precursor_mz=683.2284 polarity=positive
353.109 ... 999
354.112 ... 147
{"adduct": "[2M+Na]+", "neutral_mass": "330.1191", "formula": "C15H17F3N2O3", "instrument": "Bruker timsTOF Pro 2", "collision_energy": "20/40/60 eV combined", "ccs": "250.8"}
